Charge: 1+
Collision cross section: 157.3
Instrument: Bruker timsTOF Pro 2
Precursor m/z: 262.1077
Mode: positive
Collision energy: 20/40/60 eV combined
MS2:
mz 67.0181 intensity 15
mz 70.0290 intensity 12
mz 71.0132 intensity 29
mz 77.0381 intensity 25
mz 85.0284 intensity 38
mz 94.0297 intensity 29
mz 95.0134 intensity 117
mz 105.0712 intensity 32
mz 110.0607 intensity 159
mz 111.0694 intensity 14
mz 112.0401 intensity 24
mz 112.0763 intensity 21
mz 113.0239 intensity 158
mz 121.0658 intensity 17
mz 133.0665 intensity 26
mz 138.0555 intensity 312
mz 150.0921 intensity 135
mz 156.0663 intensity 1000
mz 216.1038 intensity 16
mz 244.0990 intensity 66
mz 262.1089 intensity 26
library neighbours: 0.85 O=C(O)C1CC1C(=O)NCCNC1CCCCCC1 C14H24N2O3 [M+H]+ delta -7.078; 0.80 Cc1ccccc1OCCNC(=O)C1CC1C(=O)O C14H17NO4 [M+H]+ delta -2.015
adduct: [M+H]+
neutral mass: 261.1001
formula: C14H15NO4
fragments: 156.0663 C7H10NO3+; 150.0921 C9H12NO+; 138.0555 C7H8NO2+; 113.0239 C5H5O3+; 110.0607 C6H8NO+
smiles: O=C(O)C1CC1C(=O)N1CCOc2ccccc2C1
